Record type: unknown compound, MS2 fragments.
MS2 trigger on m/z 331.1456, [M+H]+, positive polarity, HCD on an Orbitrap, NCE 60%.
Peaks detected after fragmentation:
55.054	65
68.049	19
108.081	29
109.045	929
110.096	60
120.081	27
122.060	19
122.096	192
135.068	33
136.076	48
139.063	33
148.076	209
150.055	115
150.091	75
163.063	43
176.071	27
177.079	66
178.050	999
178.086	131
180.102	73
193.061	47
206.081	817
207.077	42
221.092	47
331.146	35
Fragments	206.081 C11H12NO3+; 178.086 C10H12NO2+; 178.050 C9H8NO3+; 150.091 C9H12NO+; 150.055 C8H8NO2+; 148.076 C9H10NO+; 122.096 C8H12N+; 109.045 C7H6F+
Diagnostic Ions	109.045 = fluorobenzyl
Formula	C18H19FN2O3
Groups	amide; methoxy; benzene ring; pyridine; aryl fluoride
Smiles	c1(F)ccc(CNC(=O)c2c(OC)cc(=O)n3c2CCCC3)cc1
